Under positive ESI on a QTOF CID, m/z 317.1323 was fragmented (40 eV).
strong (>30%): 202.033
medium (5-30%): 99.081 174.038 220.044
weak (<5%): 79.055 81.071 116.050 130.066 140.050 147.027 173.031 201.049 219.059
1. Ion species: [M+H]+
2. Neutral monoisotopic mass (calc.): 316.1245
3. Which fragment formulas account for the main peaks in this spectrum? 202.033 C11H8NOS+, 174.038 C10H8NS+, 99.081 C6H11O+
4. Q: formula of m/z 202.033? C11H8NOS+
5. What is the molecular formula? C17H20N2O2S
6. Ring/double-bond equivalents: 9
7. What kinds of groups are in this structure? amide, benzene ring, thiazole
8. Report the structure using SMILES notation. N(CC1(C)CCCO1)C(=O)c1csc(-c2ccccc2C)n1
